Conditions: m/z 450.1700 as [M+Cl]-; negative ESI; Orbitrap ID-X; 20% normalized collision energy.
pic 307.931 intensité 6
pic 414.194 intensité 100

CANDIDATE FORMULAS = C24H25N5O2 (-0.5 ppm), C14H31F2N7OS2 (+1.5 ppm), C13H30FN7O5S (-1.7 ppm), C15H31ClFN5O5 (+2.0 ppm), C18H30ClN5O4 (+4.7 ppm); 43 CHNOPSFCl formulas within 5 ppm
FORMULA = C24H25N5O2
FRAGMENTS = 414.194 C24H24N5O2-
RDBE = 15
GROUPS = amide, benzene ring, pyridine, piperidine, pyrazole
SMILES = CC1Cc2ccccc2N1C(=O)C1CCN(C(=O)c2cc(-c3ccncc3)n[nH]2)CC1
NAME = 2-METHYL-1-{1-[5-(PYRIDIN-4-YL)-1H-PYRAZOLE-3-CARBONYL]PIPERIDINE-4-CARBONYL}-2,3-DIHYDRO-1H-INDOLE
